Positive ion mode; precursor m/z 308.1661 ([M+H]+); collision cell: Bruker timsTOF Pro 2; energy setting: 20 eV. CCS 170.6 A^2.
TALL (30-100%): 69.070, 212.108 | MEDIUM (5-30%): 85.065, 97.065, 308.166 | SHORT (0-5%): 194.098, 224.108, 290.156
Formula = C17H22FNO3
Smiles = C1CCCC1C(=O)Nc1cc(F)ccc1OCC1CCCO1
